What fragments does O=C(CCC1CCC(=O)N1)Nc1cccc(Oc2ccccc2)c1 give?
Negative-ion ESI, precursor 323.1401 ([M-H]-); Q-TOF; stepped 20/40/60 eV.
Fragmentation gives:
peak(323.1402, 100)(C19H19N2O3-) peak(184.0774, 89)(C12H10NO-) peak(138.0563, 34)(C7H8NO2-) peak(110.0614, 12)(C6H8NO-) peak(93.0352, 43)(C6H5O-) peak(82.0299, 5)(C4H4NO-)
